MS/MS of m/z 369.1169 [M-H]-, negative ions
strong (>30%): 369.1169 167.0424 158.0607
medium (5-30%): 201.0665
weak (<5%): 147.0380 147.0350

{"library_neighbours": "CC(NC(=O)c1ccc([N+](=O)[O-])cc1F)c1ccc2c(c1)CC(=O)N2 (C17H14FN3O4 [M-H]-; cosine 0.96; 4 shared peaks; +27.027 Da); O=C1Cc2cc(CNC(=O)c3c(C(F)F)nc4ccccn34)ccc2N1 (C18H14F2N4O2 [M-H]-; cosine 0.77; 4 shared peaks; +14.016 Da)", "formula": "C19H16F2N4O2", "fragments": "201.0665 C11H9N2O2-; 167.0424 C8H5F2N2-; 158.0607 C10H8NO-", "smiles": "CC(NC(=O)c1c(C(F)F)nc2ccccn12)c1ccc2c(c1)CC(=O)N2", "instrument": "Bruker timsTOF Pro 2", "collision_energy": "20 eV", "ccs": "190.3"}
